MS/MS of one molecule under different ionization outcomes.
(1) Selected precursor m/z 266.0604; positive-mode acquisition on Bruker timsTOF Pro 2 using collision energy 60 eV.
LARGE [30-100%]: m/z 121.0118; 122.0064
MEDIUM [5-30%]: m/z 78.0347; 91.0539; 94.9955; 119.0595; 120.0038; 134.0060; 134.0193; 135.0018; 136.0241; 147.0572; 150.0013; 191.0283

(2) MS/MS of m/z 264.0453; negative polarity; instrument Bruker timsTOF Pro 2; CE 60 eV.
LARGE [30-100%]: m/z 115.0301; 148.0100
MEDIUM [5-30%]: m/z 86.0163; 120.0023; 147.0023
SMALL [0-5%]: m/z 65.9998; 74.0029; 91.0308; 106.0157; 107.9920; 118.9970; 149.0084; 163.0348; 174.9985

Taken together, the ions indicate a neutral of 265.0531 from 266.0604 as [M+H]+, 265.0526 from 264.0453 as [M-H]-.
- Determine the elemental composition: C11H11N3O3S
- Assign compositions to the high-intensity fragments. from the [M+H]+ precursor, 191.0283 C9H7N2OS+; 134.0060 C7H4NS+
- Propose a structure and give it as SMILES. Cn1cc(C(=O)NCC(=O)O)c(-c2cccs2)n1
